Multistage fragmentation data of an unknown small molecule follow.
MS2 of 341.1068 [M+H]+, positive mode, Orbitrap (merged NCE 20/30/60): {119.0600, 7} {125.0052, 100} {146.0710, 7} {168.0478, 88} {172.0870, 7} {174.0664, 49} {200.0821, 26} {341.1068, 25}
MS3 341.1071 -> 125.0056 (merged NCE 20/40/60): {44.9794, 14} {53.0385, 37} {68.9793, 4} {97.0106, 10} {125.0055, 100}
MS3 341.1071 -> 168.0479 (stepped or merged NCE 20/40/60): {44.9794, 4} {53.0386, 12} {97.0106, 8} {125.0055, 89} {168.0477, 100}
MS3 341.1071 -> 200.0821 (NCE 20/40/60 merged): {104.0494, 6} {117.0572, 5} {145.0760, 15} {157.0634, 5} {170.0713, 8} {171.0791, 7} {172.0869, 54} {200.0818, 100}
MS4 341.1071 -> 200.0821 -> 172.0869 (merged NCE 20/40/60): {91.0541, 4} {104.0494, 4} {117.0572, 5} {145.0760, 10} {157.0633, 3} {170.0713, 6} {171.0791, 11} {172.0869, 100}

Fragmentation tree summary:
C17H17N4O2S+ -(C11H12N4O)-> C6H5OS+
C17H17N4O2S+ -(C9H7N3O)-> C8H10NOS+
C17H17N4O2S+ -(C6H7NOS)-> C11H10N3O+ -(CO)-> C10H10N3+
Question: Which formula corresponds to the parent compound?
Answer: C17H16N4O2S
Question: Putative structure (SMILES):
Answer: C(=O)(NCCn1ccn2nc(-c3ccco3)cc12)c1cc(C)cs1
